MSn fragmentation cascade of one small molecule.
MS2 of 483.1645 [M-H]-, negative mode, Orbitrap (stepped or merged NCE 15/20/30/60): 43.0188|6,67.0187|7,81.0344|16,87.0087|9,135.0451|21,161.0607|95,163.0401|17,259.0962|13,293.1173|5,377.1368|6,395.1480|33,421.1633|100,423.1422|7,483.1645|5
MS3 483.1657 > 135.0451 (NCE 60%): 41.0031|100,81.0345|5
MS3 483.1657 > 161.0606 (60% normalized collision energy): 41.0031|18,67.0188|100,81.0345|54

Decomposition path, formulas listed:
C26H27O9- -(C18H20O7)-> C8H7O2-
C26H27O9- -(C16H18O7)-> C10H9O2-
FORMULA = C26H28O9
CLASS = Lipids and lipid-like molecules > Steroids and steroid derivatives > Steroid lactones
NP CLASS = Terpenoids; Triterpenoids; Limonoids
SMILES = CC1(C)OC2CC(=O)OCC23C1=C(O)C(=O)C1(C)C3CCC2(C)C(c3ccoc3)OC(=O)C3OC321
NAME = Limonin diosphenol
